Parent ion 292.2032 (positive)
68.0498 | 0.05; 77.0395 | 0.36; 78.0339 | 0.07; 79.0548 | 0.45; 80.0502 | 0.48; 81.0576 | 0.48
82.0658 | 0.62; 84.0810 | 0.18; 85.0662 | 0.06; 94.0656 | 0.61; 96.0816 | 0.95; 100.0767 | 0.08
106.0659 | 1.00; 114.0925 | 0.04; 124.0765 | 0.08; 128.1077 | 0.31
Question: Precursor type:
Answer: [M+H]+
Question: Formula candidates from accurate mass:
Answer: C13H26FN3O3 (+0.4 ppm), C16H25N3O2 (+4.3 ppm), C11H26ClN7 (+7.2 ppm), C21H25N (-9.5 ppm); 10 CHNOPSFCl formulas within 10 ppm
Question: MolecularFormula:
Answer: C16H25N3O2
Question: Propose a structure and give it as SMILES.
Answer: CCc1ccnc(C(=O)N(C)CC2CC(OC)CN2C)c1
Question: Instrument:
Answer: Bruker timsTOF Pro 2
Question: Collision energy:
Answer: 60 eV
